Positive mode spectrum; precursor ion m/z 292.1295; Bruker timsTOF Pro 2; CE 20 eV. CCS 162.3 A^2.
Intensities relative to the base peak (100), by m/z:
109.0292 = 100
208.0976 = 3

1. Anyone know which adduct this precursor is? [M+H]+
2. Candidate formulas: C14H17N3O4 (+1.1 ppm), C8H18N7O3P (+4.6 ppm), C12H22FN3S2 (-5.8 ppm), C12H16F3N3O2 (+9.5 ppm); 24 CHNOPSFCl formulas within 10 ppm
3. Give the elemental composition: C14H17N3O4
4. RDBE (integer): 8
5. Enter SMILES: Cc1noc(C2C(C)OCCN2C(=O)c2ccoc2C)n1
